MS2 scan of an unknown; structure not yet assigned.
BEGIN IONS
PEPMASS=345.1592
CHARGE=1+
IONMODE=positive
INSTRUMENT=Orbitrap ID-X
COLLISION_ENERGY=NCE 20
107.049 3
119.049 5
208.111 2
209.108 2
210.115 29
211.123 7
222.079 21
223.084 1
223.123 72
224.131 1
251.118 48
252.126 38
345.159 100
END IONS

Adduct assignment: [M+H]+
Formula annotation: C22H20N2O2
Write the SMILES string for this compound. CCn1c2ccccc2c2cc(NC(=O)COc3ccccc3)ccc21
